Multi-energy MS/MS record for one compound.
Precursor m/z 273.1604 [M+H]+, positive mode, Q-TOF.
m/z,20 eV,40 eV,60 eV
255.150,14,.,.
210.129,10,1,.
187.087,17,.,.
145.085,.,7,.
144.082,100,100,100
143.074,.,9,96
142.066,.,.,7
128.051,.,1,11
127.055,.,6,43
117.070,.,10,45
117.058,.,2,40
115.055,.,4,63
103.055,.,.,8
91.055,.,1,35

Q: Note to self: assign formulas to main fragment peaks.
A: 255.150 C16H19N2O+; 187.087 C11H11N2O+; 144.082 C10H10N+; 143.074 C10H9N+; 128.051 C9H6N+; 127.055 C10H7+; 117.058 C8H7N+; 115.055 C9H7+
Q: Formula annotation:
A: C16H20N2O2
Q: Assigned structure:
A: O=C(NCCc1c[nH]c2ccccc12)C1(O)CCCC1
